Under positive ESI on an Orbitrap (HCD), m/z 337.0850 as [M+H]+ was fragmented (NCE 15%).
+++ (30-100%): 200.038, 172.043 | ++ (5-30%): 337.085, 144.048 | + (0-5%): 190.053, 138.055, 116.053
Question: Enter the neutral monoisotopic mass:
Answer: 336.0780
Question: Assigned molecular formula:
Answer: C15H16N2O5S
Question: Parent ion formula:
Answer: C15H17N2O5S+
Question: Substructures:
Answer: amide, imide, thioether, benzene ring
Question: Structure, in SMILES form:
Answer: CC1SC(C)C(=O)N(CC(=O)Nc2ccc3c(c2)OCO3)C1=O
